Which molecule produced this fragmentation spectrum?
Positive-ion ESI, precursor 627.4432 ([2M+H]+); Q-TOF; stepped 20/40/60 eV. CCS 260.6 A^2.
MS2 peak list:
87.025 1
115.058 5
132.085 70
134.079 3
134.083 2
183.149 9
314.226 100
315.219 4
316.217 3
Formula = C16H31N3OS
Smiles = C1CSCCN(C(=O)NC2CCC(CN(C)C)CC2)C1C
